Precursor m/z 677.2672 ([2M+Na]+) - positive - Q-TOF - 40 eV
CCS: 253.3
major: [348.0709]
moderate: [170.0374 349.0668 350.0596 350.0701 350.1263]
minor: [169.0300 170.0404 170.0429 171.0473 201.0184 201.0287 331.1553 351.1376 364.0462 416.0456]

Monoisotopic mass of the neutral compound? 327.1383. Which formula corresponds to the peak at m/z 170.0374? C9H6FNNa+. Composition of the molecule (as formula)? C18H18FN3O2. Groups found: amide, benzene ring, pyridine, pyrrolidine, aryl fluoride. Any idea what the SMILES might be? NC(=O)c1ccc(C(=O)N2CCC(Cc3ccc(F)cc3)C2)cn1.
